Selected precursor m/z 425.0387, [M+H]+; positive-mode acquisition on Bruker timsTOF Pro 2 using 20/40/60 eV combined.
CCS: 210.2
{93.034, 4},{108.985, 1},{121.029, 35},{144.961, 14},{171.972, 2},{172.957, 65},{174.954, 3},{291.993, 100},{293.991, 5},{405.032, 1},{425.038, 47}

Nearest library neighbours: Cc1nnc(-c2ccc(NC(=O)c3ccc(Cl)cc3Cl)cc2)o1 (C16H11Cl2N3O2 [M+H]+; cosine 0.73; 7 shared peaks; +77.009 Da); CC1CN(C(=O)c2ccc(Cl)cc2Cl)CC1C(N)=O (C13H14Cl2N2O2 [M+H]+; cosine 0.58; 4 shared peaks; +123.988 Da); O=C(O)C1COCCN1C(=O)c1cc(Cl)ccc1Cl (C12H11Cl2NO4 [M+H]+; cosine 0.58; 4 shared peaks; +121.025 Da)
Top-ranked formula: C18H12Cl2F2N4O2
Report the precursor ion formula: C18H13Cl2F2N4O2+
Major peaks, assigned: 291.993 C14H8Cl2NO2+
Neutral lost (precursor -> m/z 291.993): C4H5F2N3
2D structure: O=C(Nc1cnn(C(F)F)c1)c1ccc(NC(=O)c2cc(Cl)cc(Cl)c2)cc1
